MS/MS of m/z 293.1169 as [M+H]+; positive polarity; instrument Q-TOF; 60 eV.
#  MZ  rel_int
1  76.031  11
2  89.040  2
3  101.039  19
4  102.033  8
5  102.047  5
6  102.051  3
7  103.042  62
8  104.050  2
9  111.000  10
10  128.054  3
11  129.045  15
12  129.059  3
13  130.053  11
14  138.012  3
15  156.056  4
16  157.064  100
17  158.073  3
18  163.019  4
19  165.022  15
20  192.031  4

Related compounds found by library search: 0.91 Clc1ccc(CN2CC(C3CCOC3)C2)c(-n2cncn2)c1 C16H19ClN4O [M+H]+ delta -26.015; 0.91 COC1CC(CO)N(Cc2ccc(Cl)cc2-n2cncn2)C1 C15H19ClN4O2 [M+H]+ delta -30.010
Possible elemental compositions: C14H17ClN4O (+1.8 ppm), C9H17FN6O2S (-7.4 ppm), C11H21ClN4OS (-9.7 ppm); 41 CHNOPSFCl formulas within 10 ppm
What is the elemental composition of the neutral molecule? C14H17ClN4O
Can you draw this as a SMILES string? OCCC1CN(Cc2ccc(Cl)cc2-n2cncn2)C1
